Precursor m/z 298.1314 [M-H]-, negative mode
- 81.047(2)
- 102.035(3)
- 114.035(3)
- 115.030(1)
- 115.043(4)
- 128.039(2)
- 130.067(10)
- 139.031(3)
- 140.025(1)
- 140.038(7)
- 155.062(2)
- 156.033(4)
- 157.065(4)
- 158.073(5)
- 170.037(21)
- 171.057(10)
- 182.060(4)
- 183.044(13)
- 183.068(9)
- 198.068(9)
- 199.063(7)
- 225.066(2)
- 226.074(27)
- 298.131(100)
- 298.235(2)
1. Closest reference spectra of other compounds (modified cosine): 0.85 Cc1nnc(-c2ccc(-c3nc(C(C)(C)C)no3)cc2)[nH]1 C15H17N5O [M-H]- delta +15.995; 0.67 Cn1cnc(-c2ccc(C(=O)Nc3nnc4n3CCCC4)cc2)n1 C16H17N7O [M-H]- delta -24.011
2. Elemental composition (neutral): C15H17N5O2
3. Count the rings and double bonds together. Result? 10
4. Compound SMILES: COC(C)(C)c1noc(-c2ccc(-c3nnc(C)[nH]3)cc2)n1
5. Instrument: Bruker timsTOF Pro 2
6. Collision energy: stepped 20/40/60 eV
7. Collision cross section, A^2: 180.5
